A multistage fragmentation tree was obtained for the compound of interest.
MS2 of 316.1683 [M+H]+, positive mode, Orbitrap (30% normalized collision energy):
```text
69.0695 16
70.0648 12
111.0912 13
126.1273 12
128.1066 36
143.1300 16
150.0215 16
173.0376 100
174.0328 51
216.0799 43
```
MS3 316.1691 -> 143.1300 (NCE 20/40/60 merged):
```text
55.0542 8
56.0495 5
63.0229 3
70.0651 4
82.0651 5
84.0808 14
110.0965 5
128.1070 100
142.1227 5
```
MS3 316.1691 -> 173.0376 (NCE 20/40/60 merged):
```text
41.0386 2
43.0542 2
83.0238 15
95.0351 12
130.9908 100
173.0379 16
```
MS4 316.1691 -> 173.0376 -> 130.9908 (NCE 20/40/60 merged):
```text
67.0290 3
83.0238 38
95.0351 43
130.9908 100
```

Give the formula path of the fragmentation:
C14H26N3O3S+ -(C6H9N2O2S)-> C8H17NO+
C14H26N3O3S+ -(C8H17NO)-> C6H9N2O2S+ -(C3H6)-> C3H3N2O2S+
Determine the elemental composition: C14H25N3O3S. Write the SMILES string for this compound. CC(C)C1CN(S(=O)(=O)c2cnn(C(C)C)c2)CCCO1.
